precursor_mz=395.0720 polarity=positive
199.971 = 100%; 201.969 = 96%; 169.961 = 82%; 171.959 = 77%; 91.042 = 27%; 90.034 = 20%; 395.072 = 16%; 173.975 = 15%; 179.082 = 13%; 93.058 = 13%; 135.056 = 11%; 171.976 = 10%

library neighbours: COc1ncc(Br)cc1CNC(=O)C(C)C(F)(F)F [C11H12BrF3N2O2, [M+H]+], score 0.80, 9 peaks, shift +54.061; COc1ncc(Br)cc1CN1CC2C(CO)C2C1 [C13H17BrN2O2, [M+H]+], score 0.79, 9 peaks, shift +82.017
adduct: [M+H]+
formula: C16H19BrN4O3
fragments: 199.971 C7H7BrNO+, 169.961 C6H5BrN+, 91.042 C6H5N+
smiles: COc1ncc(Br)cc1CNC(=O)c1n[nH]c2c1CC(C)OC2C
instrument: Bruker timsTOF Pro 2
collision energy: 20/40/60 eV combined
ccs: 187.5
